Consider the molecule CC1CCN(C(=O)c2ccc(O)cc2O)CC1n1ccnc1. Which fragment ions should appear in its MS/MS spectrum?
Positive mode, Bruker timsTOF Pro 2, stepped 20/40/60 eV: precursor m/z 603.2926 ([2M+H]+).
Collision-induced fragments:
- abundant [above 30% of base peak]: 98.0972 [C6H12N+],302.1499 [C16H20N3O3+]
- less abundant [5-30%]: 166.1333 [C9H16N3+]
- low abundance [below 5%]: 69.0436 [C3H5N2+]
Collision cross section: 233.7
